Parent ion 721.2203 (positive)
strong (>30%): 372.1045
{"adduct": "[2M+Na]+", "formula": "C16H14F3N5O", "instrument": "Bruker timsTOF Pro 2", "collision_energy": "40 eV", "ccs": "242.9"}
